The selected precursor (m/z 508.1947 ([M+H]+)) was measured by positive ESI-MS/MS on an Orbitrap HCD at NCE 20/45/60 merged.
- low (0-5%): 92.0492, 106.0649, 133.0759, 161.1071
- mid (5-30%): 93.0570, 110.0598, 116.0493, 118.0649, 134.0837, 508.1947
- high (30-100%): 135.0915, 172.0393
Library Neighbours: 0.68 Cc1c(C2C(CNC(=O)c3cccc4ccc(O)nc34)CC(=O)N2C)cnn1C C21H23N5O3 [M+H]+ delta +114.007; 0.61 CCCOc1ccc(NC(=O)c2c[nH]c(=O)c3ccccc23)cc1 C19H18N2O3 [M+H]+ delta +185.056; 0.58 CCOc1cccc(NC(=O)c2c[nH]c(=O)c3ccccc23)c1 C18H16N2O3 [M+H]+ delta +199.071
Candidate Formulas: C23H31FN5O3PS (+1.0 ppm), C27H24F3N5O2 (-1.6 ppm), C16H29F4N7O5S (-2.5 ppm); 152 CHNOPSFCl formulas within 5 ppm
Formula: C27H24F3N5O2
Precursor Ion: C27H25F3N5O2+
Class: Benzenoids > Benzene and substituted derivatives > Anilides
Groups: amide; tertiary amine; aniline nitrogen; benzene ring; pyridine; piperazine; furan
Smiles: O=C(Nc1cc(C(F)(F)F)ccc1N1CCN(Cc2ccccn2)CC1)c1ccc(-c2ccncc2)o1
Name: SPHINX31
